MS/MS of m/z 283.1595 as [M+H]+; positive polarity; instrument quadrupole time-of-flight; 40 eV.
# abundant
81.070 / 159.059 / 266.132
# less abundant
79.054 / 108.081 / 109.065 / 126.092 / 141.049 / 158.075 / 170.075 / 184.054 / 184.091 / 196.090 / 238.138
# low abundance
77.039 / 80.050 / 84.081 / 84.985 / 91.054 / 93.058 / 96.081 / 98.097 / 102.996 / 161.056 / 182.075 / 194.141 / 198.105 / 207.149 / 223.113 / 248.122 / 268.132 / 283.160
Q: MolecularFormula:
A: C13H22N4OS
Q: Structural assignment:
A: CC1CCC(C(N)=O)CN1c1nnc(C(C)(C)C)s1
